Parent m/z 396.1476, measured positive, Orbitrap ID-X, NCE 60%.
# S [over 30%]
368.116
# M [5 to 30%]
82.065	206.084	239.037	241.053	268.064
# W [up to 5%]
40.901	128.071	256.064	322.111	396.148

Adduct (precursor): [M+H]+. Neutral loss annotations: C2H4 (ethylene) to 368.116. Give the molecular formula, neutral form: C22H22ClN3O2. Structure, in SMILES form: O=C(OCC)C1CCN(c2nc(-c3ccc(Cl)cc3)nc3ccccc23)CC1. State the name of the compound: ethyl 1-[2-(4-chlorophenyl)quinazolin-4-yl]piperidine-4-carboxylate.
